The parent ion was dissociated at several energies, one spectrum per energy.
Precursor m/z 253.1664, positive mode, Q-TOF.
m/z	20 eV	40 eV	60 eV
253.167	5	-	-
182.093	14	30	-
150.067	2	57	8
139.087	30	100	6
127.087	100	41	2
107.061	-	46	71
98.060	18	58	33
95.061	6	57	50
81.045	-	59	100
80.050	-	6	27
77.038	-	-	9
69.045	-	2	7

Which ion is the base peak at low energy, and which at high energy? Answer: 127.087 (C6H11N2O+) and 81.045 (C4H5N2+), respectively.
1. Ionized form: [M+H]+
2. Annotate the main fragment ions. 182.093 C8H12N3O2+, 150.067 C7H8N3O+, 139.087 C7H11N2O+, 127.087 C6H11N2O+, 107.061 C6H7N2+, 98.060 C5H8NO+, 95.061 C5H7N2+, 81.045 C4H5N2+
3. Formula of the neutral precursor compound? C12H20N4O2
4. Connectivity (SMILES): COCCn1cc(CNC(=O)N2CCCC2)cn1
